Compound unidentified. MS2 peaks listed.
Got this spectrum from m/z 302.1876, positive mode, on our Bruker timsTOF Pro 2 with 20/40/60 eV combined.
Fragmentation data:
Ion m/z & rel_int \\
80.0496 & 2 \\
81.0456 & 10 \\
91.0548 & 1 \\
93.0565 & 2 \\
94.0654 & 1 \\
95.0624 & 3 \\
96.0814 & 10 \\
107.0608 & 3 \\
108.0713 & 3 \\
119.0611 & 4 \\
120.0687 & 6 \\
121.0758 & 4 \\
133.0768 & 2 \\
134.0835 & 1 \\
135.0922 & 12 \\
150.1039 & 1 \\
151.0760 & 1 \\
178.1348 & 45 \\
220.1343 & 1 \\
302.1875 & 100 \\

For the [M+H]+ case the neutral comes to 302.1876 - 1.0073 = 301.1803 Da.
17 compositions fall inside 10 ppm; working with C17H23N3O2 (+4.3 ppm; RDBE 8).
Key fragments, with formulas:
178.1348 C10H16N3+, loss of C7H8O2
135.0922 C8H11N2+, loss of C9H13NO2
120.0687 C7H8N2+, loss of C10H16NO2
96.0814 C6H10N+, loss of C11H14N2O2
81.0456 C4H5N2+, loss of C13H19NO2
Interpreted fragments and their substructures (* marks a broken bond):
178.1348 *CCN1CCCC(c2ccn[nH]2)C1
135.0922 *CCCC(C*)c1ccn[nH]1
96.0814 *CN1CCCC(*)C1
81.0456 *C(*)c1ccn[nH]1
Candidate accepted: COc1cccc(OCCN2CCCC(c3ccn[nH]3)C2)c1, C17H23N3O2.
